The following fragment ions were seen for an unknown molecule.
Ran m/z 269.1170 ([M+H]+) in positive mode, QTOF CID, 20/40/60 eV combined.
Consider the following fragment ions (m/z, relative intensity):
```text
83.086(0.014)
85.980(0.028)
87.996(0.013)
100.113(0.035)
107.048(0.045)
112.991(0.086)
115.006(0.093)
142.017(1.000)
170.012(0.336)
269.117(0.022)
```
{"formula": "C12H17ClN4O", "groups": "amide, aniline nitrogen, pyrimidine, aryl chloride", "smiles": "O=C(CNc1ncc(Cl)cn1)NC1CCCCC1"}
